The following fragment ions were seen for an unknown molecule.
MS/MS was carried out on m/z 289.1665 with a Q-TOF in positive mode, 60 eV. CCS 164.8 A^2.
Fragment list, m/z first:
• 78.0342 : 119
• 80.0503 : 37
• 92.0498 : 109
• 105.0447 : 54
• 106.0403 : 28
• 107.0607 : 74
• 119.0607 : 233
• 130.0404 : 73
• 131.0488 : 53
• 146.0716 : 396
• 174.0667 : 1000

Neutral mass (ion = [M+H]+): 289.1665 - 1.0073 = 288.1592 Da.
Tolerance 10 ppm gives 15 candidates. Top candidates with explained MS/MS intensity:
C15H20N4O2 +2.1 ppm, 100%
C13H25N2O3P -3.7 ppm, 84%
C14H25ClN2O2 -4.3 ppm, 70%
C10H21ClN8 +5.0 ppm, 62%
C8H17FN10O +7.4 ppm, 78%
C15H20N4O2 (+2.1 ppm, RDBE 8) gives the best fit to the product ions.
Assign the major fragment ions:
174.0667 C9H8N3O+, loss of C6H13NO
146.0716 C8H8N3+, loss of C7H13NO2
130.0404 C7H4N3+, loss of C8H17NO2
92.0498 C6H6N+, loss of C9H15N3O2
78.0342 C5H4N+, loss of C10H17N3O2
These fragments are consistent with 4-{5,7-dimethylpyrazolo[1,5-a]pyrimidine-3-carbonyl}-2-ethylmorpholine, C15H20N4O2 (CCC1CN(C(=O)c2cnn3c(C)cc(C)nc23)CCO1).
Why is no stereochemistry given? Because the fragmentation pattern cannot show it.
